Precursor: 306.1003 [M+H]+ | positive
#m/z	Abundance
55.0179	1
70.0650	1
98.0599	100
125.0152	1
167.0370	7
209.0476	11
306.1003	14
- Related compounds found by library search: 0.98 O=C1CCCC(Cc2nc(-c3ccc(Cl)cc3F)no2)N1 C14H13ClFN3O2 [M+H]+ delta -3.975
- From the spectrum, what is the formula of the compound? C15H16ClN3O2
- Product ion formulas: 209.0476 C10H10ClN2O+; 167.0370 C8H8ClN2+; 98.0599 C5H8NO+
- Compute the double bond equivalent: 9
- Which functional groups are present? lactam, benzene ring, aryl chloride
- Which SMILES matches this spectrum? O=C1CCCC(Cc2nc(Cc3cccc(Cl)c3)no2)N1
- Instrument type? Orbitrap ID-X
- Energy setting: 20% (normalized)
